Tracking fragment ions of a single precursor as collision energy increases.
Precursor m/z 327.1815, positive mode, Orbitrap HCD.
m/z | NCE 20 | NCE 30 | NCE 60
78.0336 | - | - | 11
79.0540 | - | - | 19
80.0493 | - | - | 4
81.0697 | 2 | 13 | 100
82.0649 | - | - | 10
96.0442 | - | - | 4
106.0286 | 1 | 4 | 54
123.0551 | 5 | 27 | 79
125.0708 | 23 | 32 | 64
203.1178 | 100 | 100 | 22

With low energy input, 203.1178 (C12H15N2O+) is the prominent product ion; with high energy input, 81.0697 (C6H9+) is.
1. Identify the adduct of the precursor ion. [M+H]+
2. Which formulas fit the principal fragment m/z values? 203.1178 C12H15N2O+, 125.0708 C6H9N2O+, 123.0551 C6H7N2O+, 106.0286 C6H4NO+, 82.0649 C5H8N+, 81.0697 C6H9+, 79.0540 C6H7+, 78.0336 C5H4N+
3. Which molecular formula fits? C18H22N4O2
4. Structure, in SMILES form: n1cccc(C(=O)NC2CCC(Oc3nc(C)cc(C)n3)CC2)c1
